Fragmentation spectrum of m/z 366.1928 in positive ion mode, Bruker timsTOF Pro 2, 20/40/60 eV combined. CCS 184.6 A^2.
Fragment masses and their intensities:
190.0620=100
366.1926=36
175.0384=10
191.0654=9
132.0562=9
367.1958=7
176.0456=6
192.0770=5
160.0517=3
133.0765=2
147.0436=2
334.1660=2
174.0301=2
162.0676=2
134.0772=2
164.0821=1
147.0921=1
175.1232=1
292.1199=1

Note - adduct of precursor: [M+H]+. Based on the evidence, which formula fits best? C20H23N5O2. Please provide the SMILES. COc1c(C(=O)N2CC(C)CN(C)c3ccccc32)cnc2c1cnn2C.
